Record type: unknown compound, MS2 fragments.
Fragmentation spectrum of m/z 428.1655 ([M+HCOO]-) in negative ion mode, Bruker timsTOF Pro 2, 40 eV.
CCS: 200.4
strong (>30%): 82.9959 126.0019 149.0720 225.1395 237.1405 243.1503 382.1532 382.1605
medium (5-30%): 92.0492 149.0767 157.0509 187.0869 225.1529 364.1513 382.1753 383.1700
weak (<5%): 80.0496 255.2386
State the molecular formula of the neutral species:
C21H25N3O2S
What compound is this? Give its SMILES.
O=C(CCc1cccnc1)NC1(C2CCCN(C(=O)c3ccsc3)C2)CC1
